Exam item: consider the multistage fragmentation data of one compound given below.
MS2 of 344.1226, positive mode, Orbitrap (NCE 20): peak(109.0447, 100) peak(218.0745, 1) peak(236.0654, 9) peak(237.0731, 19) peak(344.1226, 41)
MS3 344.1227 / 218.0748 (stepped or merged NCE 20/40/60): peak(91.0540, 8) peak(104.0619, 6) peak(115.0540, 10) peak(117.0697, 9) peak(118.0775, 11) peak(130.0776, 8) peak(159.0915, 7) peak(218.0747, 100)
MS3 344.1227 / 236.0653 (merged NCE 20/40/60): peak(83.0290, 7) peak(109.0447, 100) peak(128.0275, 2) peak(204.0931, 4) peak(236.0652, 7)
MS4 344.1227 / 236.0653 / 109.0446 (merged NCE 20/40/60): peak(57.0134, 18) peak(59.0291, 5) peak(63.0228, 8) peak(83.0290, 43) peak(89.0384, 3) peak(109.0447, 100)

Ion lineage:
C18H19FN3OS+, minus C7H7FO gives C11H12N3S+
C18H19FN3OS+, minus C7H8O gives C11H11FN3S+, minus C4H5N3S gives C7H6F+
Adduct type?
[M+H]+
Empirical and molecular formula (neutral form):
C18H18FN3OS
Any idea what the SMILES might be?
Cc1ccccc1OCc1nnc(SCc2ccc(F)cc2)n1C
